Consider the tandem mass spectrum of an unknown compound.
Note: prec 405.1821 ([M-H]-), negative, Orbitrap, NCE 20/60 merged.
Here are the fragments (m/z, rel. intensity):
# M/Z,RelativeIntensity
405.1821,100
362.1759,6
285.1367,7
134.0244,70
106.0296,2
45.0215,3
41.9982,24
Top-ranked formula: C24H26N2O4. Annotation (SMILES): c1cc(Oc2ccc(NC(=O)C34CC5CC(CC(O)(C5)C3)C4)cc2)cc(C(N)=O)c1.
